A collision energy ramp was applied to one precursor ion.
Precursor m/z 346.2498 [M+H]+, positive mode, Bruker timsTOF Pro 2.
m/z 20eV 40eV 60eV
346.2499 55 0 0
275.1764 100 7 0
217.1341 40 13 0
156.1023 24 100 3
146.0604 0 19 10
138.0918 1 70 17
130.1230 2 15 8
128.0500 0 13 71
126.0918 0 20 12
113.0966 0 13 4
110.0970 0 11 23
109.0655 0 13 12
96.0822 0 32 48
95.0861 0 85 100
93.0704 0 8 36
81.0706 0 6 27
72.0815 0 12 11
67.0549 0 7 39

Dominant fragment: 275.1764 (C16H23N2O2+) at low energy, 95.0861 (C7H11+) at high energy.
1. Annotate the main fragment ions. 275.1764 C16H23N2O2+; 217.1341 C13H17N2O+; 156.1023 C8H14NO2+; 146.0604 C9H8NO+; 138.0918 C8H12NO+; 130.1230 C7H16NO+; 128.0500 C9H6N+; 126.0918 C7H12NO+
2. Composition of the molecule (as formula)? C20H31N3O2
3. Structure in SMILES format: O=C(NCC(c1ccccc1)N1CCCC1)N1CCC(CCO)CC1
